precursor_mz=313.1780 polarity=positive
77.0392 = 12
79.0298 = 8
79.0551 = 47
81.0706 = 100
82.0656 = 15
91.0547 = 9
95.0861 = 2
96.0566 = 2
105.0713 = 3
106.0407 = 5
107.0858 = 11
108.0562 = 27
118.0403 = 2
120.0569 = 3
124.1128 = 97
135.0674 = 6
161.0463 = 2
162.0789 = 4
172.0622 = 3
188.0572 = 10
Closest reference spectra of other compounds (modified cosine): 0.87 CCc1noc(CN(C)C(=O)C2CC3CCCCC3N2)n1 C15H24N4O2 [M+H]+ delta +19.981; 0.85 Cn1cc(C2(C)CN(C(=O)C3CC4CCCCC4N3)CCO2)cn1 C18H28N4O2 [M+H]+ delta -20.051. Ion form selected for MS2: [M+H]+. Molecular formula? C16H20N6O. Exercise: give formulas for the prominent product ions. 124.1128 C8H14N+, 81.0706 C6H9+, 79.0551 C6H7+. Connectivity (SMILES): O=C(Nc1cnn(-c2ncccn2)c1)C1CC2CCCCC2N1. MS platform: Bruker timsTOF Pro 2. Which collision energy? 60 eV. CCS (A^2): 180.1.
